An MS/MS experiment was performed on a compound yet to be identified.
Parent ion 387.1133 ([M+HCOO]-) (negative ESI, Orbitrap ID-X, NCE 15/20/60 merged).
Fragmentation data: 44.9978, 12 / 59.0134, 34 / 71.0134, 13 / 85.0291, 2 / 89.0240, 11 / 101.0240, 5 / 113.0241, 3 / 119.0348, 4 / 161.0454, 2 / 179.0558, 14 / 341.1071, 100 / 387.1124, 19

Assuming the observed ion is [M+HCOO]-, M is 387.1133 - 44.9982 = 342.1151 Da.
Filtering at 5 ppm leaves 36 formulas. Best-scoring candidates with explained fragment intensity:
C11H17F3N4O5 0.0 ppm, 100%
C13H23FO7S +0.7 ppm, 100%
C12H22O11 -3.3 ppm, 100%
C16H22O6S +4.1 ppm, 100%
Equal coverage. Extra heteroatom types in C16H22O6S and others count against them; C12H22O11 stands (-3.3 ppm, RDBE 2).
Candidate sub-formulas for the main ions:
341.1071 C12H21O11-, loss of formic acid from the adduct (CH2O2)
179.0558 C6H11O6-, loss of C7H12O7
119.0348 C4H7O4-, loss of C9H16O9
113.0241 C5H5O3-, loss of C8H18O10; hexuronic-acid or hexose ring fragment
101.0240 C4H5O3-, loss of C9H18O10
89.0240 C3H5O3-, loss of C10H18O10
71.0134 C3H3O2-, loss of C10H20O11
59.0134 C2H3O2-, loss of C11H20O11; acetate or sugar cross-ring ion
44.9978 CHO2-, loss of C12H22O11
Natural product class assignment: Carbohydrates > Saccharides > Disaccharides
The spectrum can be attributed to trehalose, C12H22O11, OCC1OC(OC2OC(CO)C(O)C(O)C2O)C(O)C(O)C1O.
